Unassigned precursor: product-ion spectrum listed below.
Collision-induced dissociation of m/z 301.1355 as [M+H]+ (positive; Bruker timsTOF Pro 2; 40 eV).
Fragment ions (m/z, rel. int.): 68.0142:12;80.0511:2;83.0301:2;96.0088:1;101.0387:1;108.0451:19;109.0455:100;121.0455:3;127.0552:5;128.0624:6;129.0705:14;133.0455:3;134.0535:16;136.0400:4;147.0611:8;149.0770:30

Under [M+H]+, neutral M equals 301.1355 - 1.0073 = 300.1282 Da.
formula_candidates=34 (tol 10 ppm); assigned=C17H17FN2O2; error=+2.7 ppm; rdbe=10
Given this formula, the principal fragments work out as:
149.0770 C10H10F+, loss of C7H8N2O2
147.0611 C10H8F+, loss of C7H10N2O2
136.0400 C7H6NO2+, loss of C10H12FN
134.0535 C9H7F+, loss of C8H11N2O2
133.0455 C9H6F+, loss of C8H12N2O2
128.0624 C10H8+, loss of C7H10FN2O2
109.0455 C7H6F+, loss of C10H12N2O2; fluorobenzyl
Formula C17H17FN2O2 - structure O=C(NC1CC(c2ccccc2F)C1)c1conc1C1CC1.
